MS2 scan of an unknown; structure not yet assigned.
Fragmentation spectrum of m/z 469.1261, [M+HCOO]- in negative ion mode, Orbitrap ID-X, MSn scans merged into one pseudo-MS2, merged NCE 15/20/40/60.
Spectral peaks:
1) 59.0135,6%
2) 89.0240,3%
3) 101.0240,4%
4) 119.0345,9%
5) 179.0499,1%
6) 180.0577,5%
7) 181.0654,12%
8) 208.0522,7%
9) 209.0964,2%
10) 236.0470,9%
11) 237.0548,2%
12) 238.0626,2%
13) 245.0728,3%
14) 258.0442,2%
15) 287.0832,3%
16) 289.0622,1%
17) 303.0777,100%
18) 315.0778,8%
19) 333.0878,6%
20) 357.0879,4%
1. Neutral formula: C21H25ClO7
2. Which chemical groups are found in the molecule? alcohol, benzene ring, aryl chloride
3. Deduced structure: OC1(c2ccc(Cl)c(Cc3ccc(OCC)cc3)c2)OC(CO)C(O)C(O)C1O
4. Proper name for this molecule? Dapagliflozin impurity
